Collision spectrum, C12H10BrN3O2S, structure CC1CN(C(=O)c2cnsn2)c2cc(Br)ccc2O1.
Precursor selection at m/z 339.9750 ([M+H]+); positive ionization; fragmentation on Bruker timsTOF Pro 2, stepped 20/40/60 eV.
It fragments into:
84.985 (52, C2HN2S+), 85.969 (233), 112.981 (999, C3HN2OS+), 120.043 (41), 120.082 (72, C8H10N+), 148.076 (189, C9H10NO+), 173.034 (88), 197.956 (163, C7H5BrNO+), 226.994 (80, C9H10BrNO+), 232.018 (206, C10H6N3O2S+), 246.031 (39, C11H8N3O2S+), 261.057 (787, C12H11N3O2S+), 339.976 (232, C12H11BrN3O2S+)
Ion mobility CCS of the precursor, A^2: 160.9
